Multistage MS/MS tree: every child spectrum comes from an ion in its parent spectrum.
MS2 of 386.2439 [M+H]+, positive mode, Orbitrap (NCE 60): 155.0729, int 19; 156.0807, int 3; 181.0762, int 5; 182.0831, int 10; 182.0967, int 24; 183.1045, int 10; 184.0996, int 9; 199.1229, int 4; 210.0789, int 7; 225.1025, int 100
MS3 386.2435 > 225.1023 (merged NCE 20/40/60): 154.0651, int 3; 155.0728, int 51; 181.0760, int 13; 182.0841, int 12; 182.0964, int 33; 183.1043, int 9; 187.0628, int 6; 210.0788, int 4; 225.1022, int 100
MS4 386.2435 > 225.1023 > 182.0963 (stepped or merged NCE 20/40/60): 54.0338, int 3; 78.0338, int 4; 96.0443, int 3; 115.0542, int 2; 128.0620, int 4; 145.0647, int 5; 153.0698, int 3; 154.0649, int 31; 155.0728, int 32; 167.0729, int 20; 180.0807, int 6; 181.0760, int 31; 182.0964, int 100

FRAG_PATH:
C22H32N3O3+ -(C8H19NO2)-> C14H13N2O+ -(CHNO)-> C13H12N+
Q: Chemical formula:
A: C22H31N3O3
Q: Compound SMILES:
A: CC(NC(=O)NC(CO)CC(O)C(C)(C)C)c1ccc(-c2ccncc2)cc1
